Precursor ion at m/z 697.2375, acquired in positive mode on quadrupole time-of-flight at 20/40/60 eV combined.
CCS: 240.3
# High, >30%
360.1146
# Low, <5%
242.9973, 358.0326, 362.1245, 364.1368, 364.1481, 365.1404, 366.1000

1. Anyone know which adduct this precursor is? [2M+Na]+
2. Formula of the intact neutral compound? C16H17F2N3O3
